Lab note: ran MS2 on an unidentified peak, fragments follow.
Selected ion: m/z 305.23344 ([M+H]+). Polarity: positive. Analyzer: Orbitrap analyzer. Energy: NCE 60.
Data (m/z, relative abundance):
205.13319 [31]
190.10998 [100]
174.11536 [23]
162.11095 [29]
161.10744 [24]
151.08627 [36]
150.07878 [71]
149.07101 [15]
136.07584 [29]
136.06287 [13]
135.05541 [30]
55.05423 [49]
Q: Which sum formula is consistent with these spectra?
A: C17H28N4O
Q: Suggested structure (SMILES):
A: COc1cc(N2CCC(N3CCN(C)CC3)CC2)ccc1N
